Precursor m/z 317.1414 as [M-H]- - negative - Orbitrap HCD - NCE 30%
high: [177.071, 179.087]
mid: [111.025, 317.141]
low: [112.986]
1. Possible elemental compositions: C13H23ClF4N2 (+0.3 ppm), C12H24F2O7 (-1.0 ppm), C16H19FN4O2 (-1.7 ppm), C10H25Cl2FN6 (-4.7 ppm); 21 CHNOPSFCl formulas within 5 ppm
2. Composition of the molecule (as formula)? C16H19FN4O2
3. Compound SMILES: c1ccc(C2(C(=O)Nc3nncn3CC)CCOCC2)cc1F
